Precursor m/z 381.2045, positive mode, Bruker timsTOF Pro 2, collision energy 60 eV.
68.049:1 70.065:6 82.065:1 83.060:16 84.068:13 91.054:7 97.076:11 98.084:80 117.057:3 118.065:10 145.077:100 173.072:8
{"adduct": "[M+H]+", "formula": "C20H24N6O2", "fragments": "173.072 C10H9N2O+; 145.077 C9H9N2+; 98.084 C5H10N2+; 97.076 C5H9N2+; 84.068 C4H8N2+; 83.060 C4H7N2+; 70.065 C4H8N+", "smiles": "CN1CCN(C(=O)Cc2nn(C)c3ccccc23)CC1c1nc(C2CC2)no1", "name": "1-[3-(3-cyclopropyl-1,2,4-oxadiazol-5-yl)-4-methylpiperazin-1-yl]-2-(1-methyl-1H-indazol-3-yl)ethan-1-one"}
